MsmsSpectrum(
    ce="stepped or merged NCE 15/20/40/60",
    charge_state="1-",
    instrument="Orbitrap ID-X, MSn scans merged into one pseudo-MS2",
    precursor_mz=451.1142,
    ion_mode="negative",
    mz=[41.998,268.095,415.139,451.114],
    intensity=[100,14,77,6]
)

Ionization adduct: [M+Cl]-. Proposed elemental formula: C21H19F3N4O2. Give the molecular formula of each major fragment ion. 415.139 C21H18F3N4O2-, 268.095 C14H13F3NO-, 41.998 CNO-. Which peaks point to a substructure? 41.998 = cyanate. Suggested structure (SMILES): c1cc(-c2noc(C3(NC(=O)c4ccc(C(F)(F)F)cc4)CCCCC3)n2)ccn1.
